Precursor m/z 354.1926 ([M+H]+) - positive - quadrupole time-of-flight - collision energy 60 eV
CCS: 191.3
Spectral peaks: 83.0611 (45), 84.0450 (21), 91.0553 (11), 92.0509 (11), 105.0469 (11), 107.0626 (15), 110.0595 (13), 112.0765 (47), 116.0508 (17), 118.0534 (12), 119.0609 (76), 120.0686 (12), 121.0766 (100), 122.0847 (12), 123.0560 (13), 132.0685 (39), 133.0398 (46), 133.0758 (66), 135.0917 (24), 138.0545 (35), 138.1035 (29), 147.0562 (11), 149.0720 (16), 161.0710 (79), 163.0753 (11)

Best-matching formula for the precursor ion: C19H24N5O2+
What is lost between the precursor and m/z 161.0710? C10H15N3O
Identify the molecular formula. C19H23N5O2
Note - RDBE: 11
What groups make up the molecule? amide, lactam, pyridine, imidazole
Connectivity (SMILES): Cn1ccnc1C1C(C(=O)Nc2cccnc2C2CC2)CC(=O)N1CC
